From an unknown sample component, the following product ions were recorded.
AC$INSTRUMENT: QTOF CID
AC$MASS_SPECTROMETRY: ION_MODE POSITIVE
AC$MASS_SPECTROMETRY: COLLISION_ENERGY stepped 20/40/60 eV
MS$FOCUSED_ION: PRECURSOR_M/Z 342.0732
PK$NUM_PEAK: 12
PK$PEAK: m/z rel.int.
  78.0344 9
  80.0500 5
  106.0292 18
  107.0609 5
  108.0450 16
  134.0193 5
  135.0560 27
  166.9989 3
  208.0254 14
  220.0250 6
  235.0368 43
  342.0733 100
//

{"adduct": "[M+H]+", "neutral_mass": "341.0657", "precursor_ion": "C17H16N3OS2+", "fragments": "235.0368 C11H11N2S2+; 220.0250 C11H10NS2+; 208.0254 C10H10NS2+; 135.0560 C7H7N2O+; 108.0450 C6H6NO+; 106.0292 C6H4NO+; 80.0500 C5H6N+; 78.0344 C5H4N+", "formula": "C17H15N3OS2", "rdbe": "12", "groups": "amide, pyridine, thiophene, thiazole", "smiles": "Cc1nc(-c2cc3c(s2)CCN(C(=O)c2cccnc2)C3)cs1"}
